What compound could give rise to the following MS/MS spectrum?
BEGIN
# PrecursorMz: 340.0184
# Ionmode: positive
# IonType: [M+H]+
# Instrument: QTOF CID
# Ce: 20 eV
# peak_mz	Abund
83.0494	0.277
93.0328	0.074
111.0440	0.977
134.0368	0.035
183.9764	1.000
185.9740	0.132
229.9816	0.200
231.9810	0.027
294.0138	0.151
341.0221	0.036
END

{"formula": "C14H14BrNO4", "rdbe": "8", "groups": "carboxylic acid, amide, benzene ring, aryl bromide", "smiles": "O=C(O)C(NC(=O)C1C2COCC21)c1ccccc1Br", "name": "2-(2-bromophenyl)-2-{[(1R,5S,6R)-3-oxabicyclo[3.1.0]hexan-6-yl]formamido}acetic acid"}
